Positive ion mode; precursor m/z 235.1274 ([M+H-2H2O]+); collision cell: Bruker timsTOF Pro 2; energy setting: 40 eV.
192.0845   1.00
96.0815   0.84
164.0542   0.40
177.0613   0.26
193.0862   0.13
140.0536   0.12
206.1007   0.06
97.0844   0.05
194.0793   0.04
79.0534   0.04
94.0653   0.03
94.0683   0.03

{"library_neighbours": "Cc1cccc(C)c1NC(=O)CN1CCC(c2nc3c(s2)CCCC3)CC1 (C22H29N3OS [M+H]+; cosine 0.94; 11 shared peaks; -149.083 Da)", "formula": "C13H22N2O2S", "fragments": "206.1007 C12H16NS+; 192.0845 C11H14NS+; 177.0613 C10H11NS+; 164.0542 C9H10NS+; 140.0536 C7H10NS+; 96.0815 C6H10N+; 94.0653 C6H8N+; 79.0534 C6H7+", "smiles": "NC(=O)CSCC(=O)N1CCC2CCCCC2C1", "name": "2-{[2-(decahydroisoquinolin-2-yl)-2-oxoethyl]sulfanyl}acetamide"}
